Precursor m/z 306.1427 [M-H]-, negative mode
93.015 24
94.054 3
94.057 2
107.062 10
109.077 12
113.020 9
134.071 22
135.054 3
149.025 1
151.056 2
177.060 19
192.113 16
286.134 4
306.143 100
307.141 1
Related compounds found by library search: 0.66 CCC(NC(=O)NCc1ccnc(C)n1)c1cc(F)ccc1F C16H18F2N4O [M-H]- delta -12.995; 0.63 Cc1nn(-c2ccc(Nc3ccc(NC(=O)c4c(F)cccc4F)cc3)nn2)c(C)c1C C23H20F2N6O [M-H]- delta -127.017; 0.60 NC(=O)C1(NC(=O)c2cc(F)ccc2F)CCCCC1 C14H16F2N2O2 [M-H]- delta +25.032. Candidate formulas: C16H19F2N3O (+1.2 ppm), C13H26ClN3OS (+4.8 ppm), C11H22FN5O2S (+7.0 ppm); 21 CHNOPSFCl formulas within 10 ppm. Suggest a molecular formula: C16H19F2N3O. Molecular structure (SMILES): CCC(NC(=O)Cc1c(C)n[nH]c1C)c1cc(F)ccc1F. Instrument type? Bruker timsTOF Pro 2. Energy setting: stepped 20/40/60 eV. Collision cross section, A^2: 172.1.
